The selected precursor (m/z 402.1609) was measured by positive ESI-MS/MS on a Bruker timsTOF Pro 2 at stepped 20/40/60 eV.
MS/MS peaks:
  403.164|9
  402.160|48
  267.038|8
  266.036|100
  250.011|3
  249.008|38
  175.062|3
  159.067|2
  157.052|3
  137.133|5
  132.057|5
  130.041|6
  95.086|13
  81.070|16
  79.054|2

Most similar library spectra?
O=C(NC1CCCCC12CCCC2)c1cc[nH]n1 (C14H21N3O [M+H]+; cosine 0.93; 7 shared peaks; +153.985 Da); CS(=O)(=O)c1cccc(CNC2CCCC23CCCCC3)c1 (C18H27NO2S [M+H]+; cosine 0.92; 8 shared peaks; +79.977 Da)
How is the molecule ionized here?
[M+H]+
What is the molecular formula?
C19H23N5O3S
What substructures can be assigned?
amide, sulfonamide, benzene ring
Putative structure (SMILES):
c1c(C(=O)NC2CCCCC23CCCC3)ccc2c1S(=O)(=O)Nc1ncnn1-2
